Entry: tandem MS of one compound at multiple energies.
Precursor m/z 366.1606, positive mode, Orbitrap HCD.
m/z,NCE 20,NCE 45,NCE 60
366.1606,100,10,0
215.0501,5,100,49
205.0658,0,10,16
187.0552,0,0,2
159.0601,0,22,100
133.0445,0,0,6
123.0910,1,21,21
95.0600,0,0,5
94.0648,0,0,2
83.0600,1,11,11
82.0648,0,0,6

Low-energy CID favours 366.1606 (C21H21FN3O2+), whereas high-energy CID favours 159.0601 (C11H8F+).
{"adduct": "[M+H]+", "fragments": "215.0501 C13H8FO2+; 159.0601 C11H8F+; 123.0910 C7H11N2+; 83.0600 C4H7N2+", "formula": "C21H20FN3O2", "smiles": "Cc1nccn1CC1CN(C(=O)c2cccc(Oc3ccc(F)cc3)c2)C1"}
